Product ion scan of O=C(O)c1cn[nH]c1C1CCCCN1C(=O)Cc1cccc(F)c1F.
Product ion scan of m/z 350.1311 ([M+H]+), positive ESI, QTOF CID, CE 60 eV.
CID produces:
127.037/100 [C7H5F2+]
178.098/74
161.072/51
133.077/33
106.066/24
135.056/10 [C7H7N2O+]
116.050/9
132.069/8
107.062/8
160.088/7
80.050/7
133.040/7 [C7H5N2O+]
121.077/7
125.035/6 [C5H5N2O2+]
77.039/6
101.020/6
Ion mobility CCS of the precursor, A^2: 173.4
